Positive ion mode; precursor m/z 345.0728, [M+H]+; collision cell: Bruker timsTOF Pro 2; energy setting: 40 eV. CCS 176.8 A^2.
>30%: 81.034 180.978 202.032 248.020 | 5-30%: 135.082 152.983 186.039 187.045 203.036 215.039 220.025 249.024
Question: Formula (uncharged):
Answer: C17H16N2O2S2
Question: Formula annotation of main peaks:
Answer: 248.020 C12H10NOS2+, 202.032 C11H8NOS+, 187.045 C11H9NS+, 180.978 C8H5OS2+, 81.034 C5H5O+
Question: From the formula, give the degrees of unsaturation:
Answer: 11
Question: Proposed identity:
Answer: N-[(furan-2-yl)methyl]-2-(1H-pyrrol-1-yl)-4H,5H,7H-thieno[2,3-c]thiopyran-3-carboxamide
Question: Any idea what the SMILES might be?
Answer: O=C(NCc1ccco1)c1c(-n2cccc2)sc2c1CCSC2
